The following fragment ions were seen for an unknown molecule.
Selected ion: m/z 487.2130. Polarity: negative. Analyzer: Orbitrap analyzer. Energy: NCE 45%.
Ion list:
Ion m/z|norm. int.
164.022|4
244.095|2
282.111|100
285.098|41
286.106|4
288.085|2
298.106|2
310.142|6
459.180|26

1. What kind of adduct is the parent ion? [M-H]-
2. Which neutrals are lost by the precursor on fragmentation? C2H4 (ethylene) to 459.180
3. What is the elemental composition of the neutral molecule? C23H32N6O4S
4. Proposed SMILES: CCCc1nc(C)c2c(=O)nc(-c3cc(S(=O)(=O)N4CCN(CC)CC4)ccc3OCC)[nH]n12
